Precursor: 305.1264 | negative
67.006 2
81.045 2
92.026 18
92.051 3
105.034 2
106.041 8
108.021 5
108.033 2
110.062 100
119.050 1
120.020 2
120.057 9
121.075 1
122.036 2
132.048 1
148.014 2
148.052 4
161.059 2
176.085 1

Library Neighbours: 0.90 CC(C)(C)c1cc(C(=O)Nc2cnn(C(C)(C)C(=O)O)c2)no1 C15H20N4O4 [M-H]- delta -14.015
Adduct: [M-H]-
Neutral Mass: 306.1328
Formula: C14H18N4O4
Smiles: CC(C)c1cc(C(=O)Nc2cnn(C(C)(C)C(=O)O)c2)no1
Instrument: Bruker timsTOF Pro 2
Collision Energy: 60 eV
